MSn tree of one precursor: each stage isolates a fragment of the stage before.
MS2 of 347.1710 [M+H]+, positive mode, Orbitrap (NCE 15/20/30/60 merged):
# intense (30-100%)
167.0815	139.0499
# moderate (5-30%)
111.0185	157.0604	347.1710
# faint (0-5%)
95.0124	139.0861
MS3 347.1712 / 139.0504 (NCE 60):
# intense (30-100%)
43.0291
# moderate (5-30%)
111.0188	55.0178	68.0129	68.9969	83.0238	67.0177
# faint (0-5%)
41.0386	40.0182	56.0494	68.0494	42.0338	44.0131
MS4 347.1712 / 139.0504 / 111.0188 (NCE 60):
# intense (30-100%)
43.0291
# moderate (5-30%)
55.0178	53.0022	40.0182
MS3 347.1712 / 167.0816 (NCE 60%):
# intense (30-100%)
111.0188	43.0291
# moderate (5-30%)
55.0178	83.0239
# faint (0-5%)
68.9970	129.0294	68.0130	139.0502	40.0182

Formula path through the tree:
C17H23N4O4+, minus C11H16N2O2 gives C6H7N2O2+, minus C2H4 gives C4H3N2O2+
C17H23N4O4+, minus C9H12N2O2 gives C8H11N2O2+
formula: C17H22N4O4
smiles: CCOc1nn(CC)cc1C(=O)N1CCN(C(=O)c2ccco2)CC1
